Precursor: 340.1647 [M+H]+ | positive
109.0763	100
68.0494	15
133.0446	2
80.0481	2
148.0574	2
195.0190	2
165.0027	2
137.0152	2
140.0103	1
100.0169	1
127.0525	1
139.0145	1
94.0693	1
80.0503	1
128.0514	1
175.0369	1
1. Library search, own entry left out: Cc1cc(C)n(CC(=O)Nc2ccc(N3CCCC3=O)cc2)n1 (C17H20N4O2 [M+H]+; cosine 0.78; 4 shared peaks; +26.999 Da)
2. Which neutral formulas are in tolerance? C14H22ClN7O (0.0 ppm), C17H20F3N3O (+4.6 ppm), C14H21N5O5 (+9.3 ppm); 46 CHNOPSFCl formulas within 10 ppm
3. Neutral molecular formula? C17H20F3N3O
4. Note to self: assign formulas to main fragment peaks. 109.0763 C6H9N2+, 68.0494 C4H6N+
5. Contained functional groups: tertiary amine, benzene ring, morpholine, pyrazole, trifluoromethyl
6. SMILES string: Cc1n[nH]c(C)c1CN1CCOC(c2ccccc2C(F)(F)F)C1
7. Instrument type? Bruker timsTOF Pro 2
8. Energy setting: 60 eV
9. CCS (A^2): 258.2
